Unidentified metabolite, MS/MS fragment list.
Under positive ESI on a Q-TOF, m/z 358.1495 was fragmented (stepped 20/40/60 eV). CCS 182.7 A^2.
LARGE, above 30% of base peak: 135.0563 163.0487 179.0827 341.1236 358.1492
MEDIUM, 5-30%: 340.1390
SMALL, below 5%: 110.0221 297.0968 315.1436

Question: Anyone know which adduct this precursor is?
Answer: [M+H]+
Question: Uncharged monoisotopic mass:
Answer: 357.1413
Question: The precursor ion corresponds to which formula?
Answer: C15H19F3N5O2+
Question: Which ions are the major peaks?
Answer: 341.1236 C15H16F3N4O2+, 340.1390 C15H17F3N5O+, 297.0968 C13H12F3N4O+, 179.0827 C9H11N2O2+, 163.0487 C6H6F3N2+
Question: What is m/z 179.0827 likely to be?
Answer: C9H11N2O2+
Question: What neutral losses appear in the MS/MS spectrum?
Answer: H3N (ammonia) to 341.1236; H2O (water) to 340.1390
Question: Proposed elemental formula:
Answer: C15H18F3N5O2
Question: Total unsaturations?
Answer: 8
Question: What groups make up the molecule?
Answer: amide; pyrazole; trifluoromethyl
Question: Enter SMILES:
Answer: CC1Cc2c(C(=O)NCc3cc(C(F)(F)F)n(C)n3)n[nH]c2C(C)O1
